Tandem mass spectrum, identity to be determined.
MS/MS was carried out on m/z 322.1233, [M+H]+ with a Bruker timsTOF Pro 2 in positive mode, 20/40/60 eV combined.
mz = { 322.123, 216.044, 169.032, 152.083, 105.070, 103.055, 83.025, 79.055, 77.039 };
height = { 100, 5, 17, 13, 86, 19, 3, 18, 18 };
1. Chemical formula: C15H19N3O3S
2. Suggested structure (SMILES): C1CN(S(=O)(=O)c2ccccc2CC)CC1c1nc(C)no1
